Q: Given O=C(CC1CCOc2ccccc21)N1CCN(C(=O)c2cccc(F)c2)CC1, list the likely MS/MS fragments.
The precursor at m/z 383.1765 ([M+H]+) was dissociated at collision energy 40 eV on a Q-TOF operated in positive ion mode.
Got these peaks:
209.109[52%] C11H14FN2O+
166.066[25%] C9H9FNO+
133.066[99%]
131.050[9%]
123.025[100%] C7H4FO+
105.071[24%]
95.030[9%] C6H4F+
Collision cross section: 191.4
